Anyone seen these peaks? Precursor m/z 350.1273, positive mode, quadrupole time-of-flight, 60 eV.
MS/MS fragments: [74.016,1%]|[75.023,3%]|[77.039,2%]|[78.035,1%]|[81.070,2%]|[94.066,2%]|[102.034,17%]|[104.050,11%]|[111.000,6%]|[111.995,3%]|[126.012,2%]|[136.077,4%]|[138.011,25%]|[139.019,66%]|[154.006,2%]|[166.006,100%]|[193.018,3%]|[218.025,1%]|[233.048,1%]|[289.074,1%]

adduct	[M+H]+
neutral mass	349.1193
precursor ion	C17H21ClN3O3+
fragments	166.006 C8H5ClNO+; 138.011 C7H5ClN+; 136.077 C8H10NO+; 111.000 C6H4Cl+; 104.050 C7H6N+; 102.034 C7H4N+
diagnostic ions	77.039 = phenyl
formula	C17H20ClN3O3
rdbe	9
groups	amide; alcohol; aniline nitrogen; benzene ring; aryl chloride
smiles	c1(CNc2ccc(C(=O)NCCO)c(Cl)c2)noc2c1CCCC2
